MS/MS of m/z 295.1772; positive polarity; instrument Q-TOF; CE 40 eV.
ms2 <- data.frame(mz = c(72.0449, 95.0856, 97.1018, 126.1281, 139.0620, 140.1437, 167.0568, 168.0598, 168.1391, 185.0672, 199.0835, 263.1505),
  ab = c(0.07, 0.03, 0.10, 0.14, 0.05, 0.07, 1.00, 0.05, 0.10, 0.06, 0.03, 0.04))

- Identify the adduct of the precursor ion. [M+H]+
- Elemental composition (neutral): C14H22N4O3
- Structure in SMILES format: COC(=O)c1ncn(CC(=O)N(C)C2CCCCC2C)n1
